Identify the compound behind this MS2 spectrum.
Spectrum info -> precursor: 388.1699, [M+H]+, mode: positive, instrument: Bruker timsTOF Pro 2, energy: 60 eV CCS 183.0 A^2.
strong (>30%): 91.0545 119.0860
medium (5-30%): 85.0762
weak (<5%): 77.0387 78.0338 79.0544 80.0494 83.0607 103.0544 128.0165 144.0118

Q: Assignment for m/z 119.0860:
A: C9H11+
Q: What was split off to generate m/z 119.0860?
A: C11H15N3O3S
Q: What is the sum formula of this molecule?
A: C20H25N3O3S
Q: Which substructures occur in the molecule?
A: amide, sulfonamide, benzene ring, pyridine, piperazine
Q: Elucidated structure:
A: CC(C)(CC(=O)N1CCN(S(=O)(=O)c2cccnc2)CC1)c1ccccc1
